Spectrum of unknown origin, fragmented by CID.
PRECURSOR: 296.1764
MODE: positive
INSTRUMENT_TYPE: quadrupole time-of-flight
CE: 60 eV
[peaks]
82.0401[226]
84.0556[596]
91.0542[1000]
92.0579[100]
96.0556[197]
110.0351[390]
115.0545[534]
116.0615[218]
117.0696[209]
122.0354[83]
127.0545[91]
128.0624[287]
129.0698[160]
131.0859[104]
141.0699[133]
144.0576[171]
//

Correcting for [M+H]+, the parent compound comes out at 296.1764 - 1.0073 = 295.1691 Da.
With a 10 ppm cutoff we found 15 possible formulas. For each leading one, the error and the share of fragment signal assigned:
C15H22FN3O2 -1.6 ppm, 95%
C18H21N3O +2.2 ppm, 98%
C15H25N3OS -9.2 ppm, 93%
Going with C18H21N3O here - most fragments fit it, +2.2 ppm off, RDBE 10.
Taking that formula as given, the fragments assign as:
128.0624 C10H8+, loss of C8H14N3O
117.0696 C9H9+, loss of C9H13N3O
115.0545 C9H7+, loss of C9H15N3O
110.0351 C4H4N3O+, loss of C14H18
91.0542 C7H7+, loss of C11H15N3O; benzyl/tropylium
84.0556 C3H6N3+, loss of C15H16O
82.0401 C3H4N3+, loss of C15H18O
Taken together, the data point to N-[1-(cyclopropylmethyl)-1H-pyrazol-5-yl]-2-[(1S,2R)-2-phenylcyclopropyl]acetamide (C18H21N3O; O=C(CC1CC1c1ccccc1)Nc1ccnn1CC1CC1).
